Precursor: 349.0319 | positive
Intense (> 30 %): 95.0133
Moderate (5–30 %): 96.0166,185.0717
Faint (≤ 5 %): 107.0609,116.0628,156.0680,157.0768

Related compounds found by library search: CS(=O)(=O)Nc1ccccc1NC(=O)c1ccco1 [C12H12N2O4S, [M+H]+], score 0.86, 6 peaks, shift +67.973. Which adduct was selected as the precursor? [M+H]+. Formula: C15H12N2O4S2. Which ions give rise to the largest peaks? 185.0717 C11H9N2O+, 157.0768 C10H9N2+, 95.0133 C5H3O2+. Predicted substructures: amide; aniline nitrogen; sulfonamide; benzene ring; furan; thiophene. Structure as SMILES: O=C(Nc1ccccc1NS(=O)(=O)c1cccs1)c1ccoc1. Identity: N-[2-(thiophene-2-sulfonamido)phenyl]furan-3-carboxamide. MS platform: Bruker timsTOF Pro 2. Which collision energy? 60 eV. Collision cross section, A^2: 170.3.
